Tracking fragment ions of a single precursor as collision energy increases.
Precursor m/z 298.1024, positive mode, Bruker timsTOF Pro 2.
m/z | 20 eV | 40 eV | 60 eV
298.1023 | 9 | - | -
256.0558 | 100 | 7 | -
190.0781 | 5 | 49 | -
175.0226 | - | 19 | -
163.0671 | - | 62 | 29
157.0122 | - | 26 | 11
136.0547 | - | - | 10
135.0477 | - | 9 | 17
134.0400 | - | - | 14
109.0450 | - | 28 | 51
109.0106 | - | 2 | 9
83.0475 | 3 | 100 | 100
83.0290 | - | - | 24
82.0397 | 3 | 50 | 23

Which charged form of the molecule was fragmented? [M+H]+. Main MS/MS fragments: 256.0558 C10H11FN3O2S+, 175.0226 C7H8FO2S+, 157.0122 C7H6FOS+, 109.0450 C7H6F+, 82.0397 C3H4N3+. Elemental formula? C13H16FN3O2S. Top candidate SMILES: Cc1ccc(F)c(S(=O)(=O)Nc2ccnn2C(C)C)c1.
